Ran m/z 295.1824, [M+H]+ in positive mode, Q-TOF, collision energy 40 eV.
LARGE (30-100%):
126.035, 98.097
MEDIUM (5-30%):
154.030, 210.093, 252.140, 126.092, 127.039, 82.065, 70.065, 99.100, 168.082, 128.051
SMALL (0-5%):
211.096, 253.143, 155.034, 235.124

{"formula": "C16H23FN2O2", "groups": "amide, secondary amine, benzene ring, piperidine, aryl fluoride", "smiles": "CC(C)Oc1ccc(NC(=O)C2CCCNC2C)c(F)c1"}
